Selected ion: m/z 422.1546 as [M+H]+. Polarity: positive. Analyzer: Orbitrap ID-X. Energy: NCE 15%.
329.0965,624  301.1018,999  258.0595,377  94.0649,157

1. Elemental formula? C20H24FN3O4S
2. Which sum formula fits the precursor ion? C20H25FN3O4S+
3. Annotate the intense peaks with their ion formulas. 329.0965 C14H18FN2O4S+; 301.1018 C13H18FN2O3S+; 258.0595 C11H13FNO3S+; 94.0649 C6H8N+
4. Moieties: amide, sulfonamide, benzene ring, aryl fluoride
5. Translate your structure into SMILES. CCN(CC)S(=O)(=O)c1cc(C(=O)NC(C)C(=O)Nc2ccccc2)ccc1F
